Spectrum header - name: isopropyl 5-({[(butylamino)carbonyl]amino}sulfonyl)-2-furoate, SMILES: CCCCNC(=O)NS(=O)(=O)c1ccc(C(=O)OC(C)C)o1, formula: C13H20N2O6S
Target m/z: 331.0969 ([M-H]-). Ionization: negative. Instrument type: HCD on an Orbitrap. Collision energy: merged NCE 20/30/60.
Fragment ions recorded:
# MAJOR, over 30%
77.965 / 232.027 / 331.095
# MODERATE, 5 to 30%
169.049
# MINOR, up to 5%
41.998 / 52.019 / 63.962 / 65.003 / 79.980 / 111.008 / 145.991
